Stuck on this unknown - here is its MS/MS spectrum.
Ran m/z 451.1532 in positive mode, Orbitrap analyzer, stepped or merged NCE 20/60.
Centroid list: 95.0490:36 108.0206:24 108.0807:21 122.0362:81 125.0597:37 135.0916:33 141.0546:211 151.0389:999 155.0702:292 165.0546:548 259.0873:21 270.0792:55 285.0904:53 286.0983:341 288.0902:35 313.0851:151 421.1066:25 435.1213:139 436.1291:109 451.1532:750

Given [M+H]+, one obtains M = 451.1532 - 1.0073 = 450.1459 Da.
formula_candidates=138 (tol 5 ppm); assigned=C24H23ClN4O3; error=+0.1 ppm; rdbe=15
Fragment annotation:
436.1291 C23H21ClN4O3+, loss of a methyl radical (CH3)
435.1213 C23H20ClN4O3+, loss of CH4
313.0851 C16H14ClN4O+, loss of C8H10O2
165.0546 C9H9O3+, loss of C15H15ClN4
151.0389 C8H7O3+, loss of C16H17ClN4
Identity: HhAntag, C24H23ClN4O3, structure COc1cc(OC)cc(C(=O)Nc2ccc(Cl)c(-c3nc4ccc(N(C)C)cc4[nH]3)c2)c1.
